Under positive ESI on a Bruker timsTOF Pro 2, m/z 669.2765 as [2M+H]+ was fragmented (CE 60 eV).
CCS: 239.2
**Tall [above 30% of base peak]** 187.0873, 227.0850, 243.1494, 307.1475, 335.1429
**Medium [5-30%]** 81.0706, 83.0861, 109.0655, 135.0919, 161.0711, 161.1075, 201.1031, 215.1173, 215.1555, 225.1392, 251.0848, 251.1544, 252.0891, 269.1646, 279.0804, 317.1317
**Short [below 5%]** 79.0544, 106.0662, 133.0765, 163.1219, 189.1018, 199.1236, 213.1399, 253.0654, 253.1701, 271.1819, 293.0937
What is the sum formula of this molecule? C17H22N2O3S
Fragment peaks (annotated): 307.1475 C16H23N2O2S+, 243.1494 C15H19N2O+, 227.0850 C10H15N2O2S+, 225.1392 C15H17N2+, 187.0873 C11H11N2O+
Please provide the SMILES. C=C1CC(C)(C(=O)Nc2ccc(C)c(N3CCCS3(=O)=O)c2)C1
